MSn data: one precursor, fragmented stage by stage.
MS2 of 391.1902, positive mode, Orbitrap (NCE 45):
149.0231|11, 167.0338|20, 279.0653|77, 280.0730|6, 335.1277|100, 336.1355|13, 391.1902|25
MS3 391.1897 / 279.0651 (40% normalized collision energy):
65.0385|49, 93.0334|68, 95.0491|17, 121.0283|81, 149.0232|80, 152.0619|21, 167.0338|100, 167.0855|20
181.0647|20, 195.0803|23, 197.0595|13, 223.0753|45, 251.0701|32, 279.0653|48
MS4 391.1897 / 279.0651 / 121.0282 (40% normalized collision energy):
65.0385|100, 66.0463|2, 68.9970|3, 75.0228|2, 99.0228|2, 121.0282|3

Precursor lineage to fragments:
C25H27O4+, minus C8H16 gives C17H11O4+
Question: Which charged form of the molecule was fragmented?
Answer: [M+H]+
Question: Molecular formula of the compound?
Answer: C25H26O4
Question: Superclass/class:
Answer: Phenylpropanoids and polyketides / Flavonoids
Question: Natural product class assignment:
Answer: Shikimates and Phenylpropanoids; Flavonoids; Flavones
Question: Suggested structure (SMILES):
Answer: CC(C)=CCc1cc(-c2cc(=O)c3cc(CC=C(C)C)c(O)cc3o2)ccc1O
Question: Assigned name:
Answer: Licoflavone B
Question: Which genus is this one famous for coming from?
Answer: Glycyrrhiza
